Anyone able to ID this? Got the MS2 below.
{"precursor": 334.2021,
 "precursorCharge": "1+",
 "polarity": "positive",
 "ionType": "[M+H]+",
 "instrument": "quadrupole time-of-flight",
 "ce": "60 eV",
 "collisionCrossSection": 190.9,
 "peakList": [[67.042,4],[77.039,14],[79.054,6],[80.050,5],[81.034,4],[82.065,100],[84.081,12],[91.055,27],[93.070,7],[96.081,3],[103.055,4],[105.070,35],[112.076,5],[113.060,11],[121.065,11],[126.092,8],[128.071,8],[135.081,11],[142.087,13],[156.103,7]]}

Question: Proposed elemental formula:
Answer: C19H27NO4
Question: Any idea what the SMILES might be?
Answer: COC(=O)C1CCN(C(=O)COc2ccc(C(C)C)c(C)c2)CC1
